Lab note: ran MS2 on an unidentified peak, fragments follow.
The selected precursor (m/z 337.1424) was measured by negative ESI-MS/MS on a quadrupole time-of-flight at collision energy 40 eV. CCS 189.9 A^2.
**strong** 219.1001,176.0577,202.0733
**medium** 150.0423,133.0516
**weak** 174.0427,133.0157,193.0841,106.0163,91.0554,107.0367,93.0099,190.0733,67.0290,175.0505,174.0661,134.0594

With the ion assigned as [M-H]-, the free molecule has mass 337.1424 + 1.0073 = 338.1497.
Elemental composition C17H18N6O2 (+1.6 ppm, RDBE 12), picked from 56 formulas within 10 ppm.
Subformula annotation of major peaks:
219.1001 C9H11N6O-, loss of C8H6O
202.0733 C9H8N5O-, loss of C8H9NO
193.0841 C7H9N6O-, loss of C10H8O
176.0577 C7H6N5O-, loss of C10H11NO
174.0427 C7H4N5O-, loss of C10H13NO
150.0423 C5H4N5O-, loss of C12H13NO
133.0157 C5HN4O-, loss of C12H16N2O
Matched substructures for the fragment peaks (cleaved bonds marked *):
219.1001 *N1CCN(c2nc(=O)c3cn[nH]c3[nH]2)CC1
202.0733 *CCN(CC*)c1nc(=O)c2cn[nH]c2[nH]1
150.0423 *N(*)c1nc(=O)c2cn[nH]c2[nH]1
133.0157 *c1nc(=O)c2cn[nH]c2[nH]1
Formula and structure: C17H18N6O2; O=C(Cc1ccccc1)N1CCN(c2nc(=O)c3cn[nH]c3[nH]2)CC1
